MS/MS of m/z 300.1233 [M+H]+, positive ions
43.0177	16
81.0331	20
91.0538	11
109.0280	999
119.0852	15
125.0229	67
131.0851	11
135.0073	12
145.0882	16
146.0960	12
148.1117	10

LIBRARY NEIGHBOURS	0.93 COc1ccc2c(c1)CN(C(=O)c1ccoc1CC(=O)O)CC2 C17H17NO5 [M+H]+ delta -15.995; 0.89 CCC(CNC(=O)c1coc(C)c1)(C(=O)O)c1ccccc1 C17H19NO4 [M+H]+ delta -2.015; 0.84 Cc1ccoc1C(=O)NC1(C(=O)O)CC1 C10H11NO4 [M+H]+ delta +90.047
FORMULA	C17H17NO4
GROUPS	carboxylic acid; amide; benzene ring; furan
SMILES	O=C(O)Cc1occc1C(=O)N1CCc2ccccc2CC1
INSTRUMENT	Orbitrap ID-X
COLLISION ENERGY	NCE 60%
